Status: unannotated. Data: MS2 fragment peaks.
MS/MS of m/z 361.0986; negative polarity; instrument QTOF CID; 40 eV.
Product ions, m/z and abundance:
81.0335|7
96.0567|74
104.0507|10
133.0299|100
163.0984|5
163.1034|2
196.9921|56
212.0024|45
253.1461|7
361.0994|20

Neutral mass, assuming [M-H]-: 361.0986 + 1.0073 = 362.1059 Da.
Mass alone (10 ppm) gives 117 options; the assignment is C16H18N4O4S, error +2.8 ppm, RDBE 10.
Explained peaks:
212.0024 C8H6NO4S-, loss of C8H11N3
196.9921 C8H5O4S-, loss of C8H12N4
163.0984 C8H11N4-, loss of C8H6O4S
133.0299 C8H5O2-, loss of C8H12N4O2S
96.0567 C4H6N3-, loss of C12H11NO4S
Fragment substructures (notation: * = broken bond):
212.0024 *NS(=O)(=O)c1ccc2c(c1)C(=O)OC2
196.9921 *S(=O)(=O)c1ccc2c(c1)C(=O)OC2
163.0984 *NC1CCCn2nc(CC)nc21
133.0299 *c1ccc2c(c1)C(=O)OC2
Verdict: N-{2-ethyl-5H,6H,7H,8H-[1,2,4]triazolo[1,5-a]pyridin-8-yl}-3-oxo-1,3-dihydro-2-benzofuran-5-sulfonamide, formula C16H18N4O4S, SMILES CCc1nc2n(n1)CCCC2NS(=O)(=O)c1ccc2c(c1)C(=O)OC2.
Some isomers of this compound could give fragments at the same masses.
